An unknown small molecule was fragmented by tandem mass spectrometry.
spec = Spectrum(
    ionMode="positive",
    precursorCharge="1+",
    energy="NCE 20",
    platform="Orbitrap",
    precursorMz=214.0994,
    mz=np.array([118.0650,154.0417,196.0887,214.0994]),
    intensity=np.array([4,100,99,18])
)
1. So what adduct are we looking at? [M+H]+
2. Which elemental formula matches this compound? C11H16ClNO
3. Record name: Clorprenaline
4. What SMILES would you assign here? CC(C)NCC(O)c1ccccc1Cl
